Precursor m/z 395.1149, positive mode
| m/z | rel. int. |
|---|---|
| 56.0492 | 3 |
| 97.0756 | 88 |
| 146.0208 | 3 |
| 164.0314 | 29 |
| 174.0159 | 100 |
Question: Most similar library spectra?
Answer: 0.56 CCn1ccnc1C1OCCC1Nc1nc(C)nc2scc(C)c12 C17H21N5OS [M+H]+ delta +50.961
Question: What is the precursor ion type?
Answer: [M+H]+
Question: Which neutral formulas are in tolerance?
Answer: C18H17F3N4OS (+0.3 ppm), C21H19N2O4P (-1.6 ppm), C19H19FO8 (+3.1 ppm), C15H18N6O5S (+4.3 ppm); 93 CHNOPSFCl formulas within 5 ppm
Question: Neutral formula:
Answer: C18H17F3N4OS
Question: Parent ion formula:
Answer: C18H18F3N4OS+
Question: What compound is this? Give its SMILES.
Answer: Cc1cc(C)n(C(CNC(=O)c2ccc(C(F)(F)F)nc2)c2ccsc2)n1
Question: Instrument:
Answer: Orbitrap ID-X
Question: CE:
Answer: NCE 60
